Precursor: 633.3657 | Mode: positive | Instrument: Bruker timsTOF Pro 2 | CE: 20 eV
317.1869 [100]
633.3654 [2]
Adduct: [2M+H]+
Formula: C18H24N2O3
Precursor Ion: C36H49N4O6+
Fragments: 317.1869 C18H25N2O3+
